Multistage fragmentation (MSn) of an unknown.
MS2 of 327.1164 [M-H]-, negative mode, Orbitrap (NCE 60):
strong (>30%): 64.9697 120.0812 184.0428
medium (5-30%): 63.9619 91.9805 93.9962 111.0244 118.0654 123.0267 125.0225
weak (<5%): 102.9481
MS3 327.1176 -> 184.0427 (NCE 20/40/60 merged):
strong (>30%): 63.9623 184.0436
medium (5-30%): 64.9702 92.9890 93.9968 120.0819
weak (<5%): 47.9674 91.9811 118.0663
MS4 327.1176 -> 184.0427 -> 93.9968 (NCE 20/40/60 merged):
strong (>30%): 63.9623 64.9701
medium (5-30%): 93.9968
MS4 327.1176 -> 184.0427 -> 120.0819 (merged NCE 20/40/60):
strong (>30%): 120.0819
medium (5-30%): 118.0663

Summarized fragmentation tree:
C18H19N2O2S- -(C10H9N)-> C8H10NO2S- -(C7H6)-> CH4NO2S-
Q: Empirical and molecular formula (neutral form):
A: C18H20N2O2S
Q: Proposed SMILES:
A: Cc1ccc(S(=O)(=O)N(C)CCc2c[nH]c3ccccc23)cc1
Q: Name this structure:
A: N-[2-(1H-indol-3-yl)ethyl]-N,4-dimethylbenzenesulfonamide
